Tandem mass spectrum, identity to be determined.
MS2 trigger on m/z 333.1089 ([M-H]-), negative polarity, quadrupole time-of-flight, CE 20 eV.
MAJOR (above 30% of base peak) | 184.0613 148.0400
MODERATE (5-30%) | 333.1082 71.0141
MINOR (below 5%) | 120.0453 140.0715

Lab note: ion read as [M-H]-, so M = 333.1089 + 1.0073 = 334.1162 Da.
Mass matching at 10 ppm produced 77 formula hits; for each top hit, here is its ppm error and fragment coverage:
C16H18N2O6 -0.9 ppm, 100%
C11H19ClN6O4 +1.6 ppm, 100%
C10H19N6O5P +2.2 ppm, 100%
C17H14N6O2 -4.9 ppm, 100%
Fragment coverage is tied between C16H18N2O6 and C17H14N6O2; the assignment is C16H18N2O6 (-0.9 ppm, RDBE 9).
Proposed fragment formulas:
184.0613 C8H10NO4-, loss of C8H7NO2
148.0400 C8H6NO2-, loss of C8H11NO4
120.0453 C7H6NO-, loss of C9H11NO5
71.0141 C3H3O2-, loss of C13H14N2O4
Suggested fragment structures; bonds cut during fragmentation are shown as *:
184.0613 *CCC(=O)N1CCOCC1C(=O)O
148.0400 *N1C(=O)COc2ccccc21
71.0141 *CC(*)C(=O)O
The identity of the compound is O=C(O)C1COCCN1C(=O)CCN1C(=O)COc2ccccc21, formula C16H18N2O6.
